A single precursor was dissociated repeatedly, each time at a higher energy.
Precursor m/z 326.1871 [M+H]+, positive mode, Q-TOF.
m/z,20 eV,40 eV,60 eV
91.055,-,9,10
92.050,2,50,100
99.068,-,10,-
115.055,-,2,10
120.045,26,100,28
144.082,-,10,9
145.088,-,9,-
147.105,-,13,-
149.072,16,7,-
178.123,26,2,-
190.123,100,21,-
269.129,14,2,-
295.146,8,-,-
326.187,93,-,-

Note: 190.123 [C12H16NO+] is the top peak at low CE, replaced by 92.050 [C6H6N+] once the energy is high.
FRAGMENTS: 269.129 C16H17N2O2+, 190.123 C12H16NO+, 178.123 C11H16NO+, 149.072 C8H9N2O+, 147.105 C10H13N+, 120.045 C7H6NO+, 92.050 C6H6N+
FORMULA: C19H23N3O2
SMILES: Cc1ncccc1C(=O)NCC1OCCN(C)C1c1ccccc1
